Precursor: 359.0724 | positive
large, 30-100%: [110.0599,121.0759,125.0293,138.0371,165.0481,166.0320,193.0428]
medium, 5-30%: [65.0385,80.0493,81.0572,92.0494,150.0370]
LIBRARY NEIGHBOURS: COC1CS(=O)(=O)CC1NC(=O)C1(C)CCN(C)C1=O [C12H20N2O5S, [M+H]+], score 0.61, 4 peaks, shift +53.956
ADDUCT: [M+H]+
FORMULA: C17H15ClN4OS
SMILES: Cc1ccnc(Nc2ncc(C(=O)Nc3c(C)cccc3Cl)s2)c1
INSTRUMENT: Orbitrap ID-X, MSn scans merged into one pseudo-MS2
COLLISION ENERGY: stepped or merged NCE 20/40/45/60
